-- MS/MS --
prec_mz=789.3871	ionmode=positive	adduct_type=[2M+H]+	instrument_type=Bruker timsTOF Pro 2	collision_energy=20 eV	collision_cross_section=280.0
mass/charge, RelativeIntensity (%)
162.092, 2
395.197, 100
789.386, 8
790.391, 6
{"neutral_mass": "394.1893", "formula": "C23H26N2O4", "fragments": "395.197 C23H27N2O4+", "rdbe": "12", "smiles": "O=C(NCc1ccc(N2CCCC2=O)cc1)c1ccc(OCC2CCCO2)cc1", "name": "4-[(oxolan-2-yl)methoxy]-N-{[4-(2-oxopyrrolidin-1-yl)phenyl]methyl}benzamide"}
